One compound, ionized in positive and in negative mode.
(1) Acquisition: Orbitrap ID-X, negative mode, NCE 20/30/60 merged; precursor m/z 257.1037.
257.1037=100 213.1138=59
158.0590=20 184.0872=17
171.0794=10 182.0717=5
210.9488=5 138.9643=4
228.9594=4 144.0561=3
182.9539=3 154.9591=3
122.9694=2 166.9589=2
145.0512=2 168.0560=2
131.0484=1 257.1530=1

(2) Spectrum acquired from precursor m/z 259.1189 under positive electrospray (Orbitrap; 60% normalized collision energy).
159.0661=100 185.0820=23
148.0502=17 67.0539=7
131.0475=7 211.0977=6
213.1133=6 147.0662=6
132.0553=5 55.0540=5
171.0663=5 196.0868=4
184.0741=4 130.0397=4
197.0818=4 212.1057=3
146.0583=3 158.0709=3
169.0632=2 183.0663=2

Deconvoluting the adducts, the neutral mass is 258.1110 from 257.1037 as [M-H]-, 258.1116 from 259.1189 as [M+H]+.
{"formula": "C13H14N4O2", "fragments": "from the [M-H]- precursor, 213.1138 C12H13N4-, 184.0872 C11H10N3-, 182.0717 C11H8N3-, 171.0794 C10H9N3-, 158.0590 C8H6N4-", "smiles": "O=C(O)C1CCN(c2ccc3nccnc3n2)CC1"}
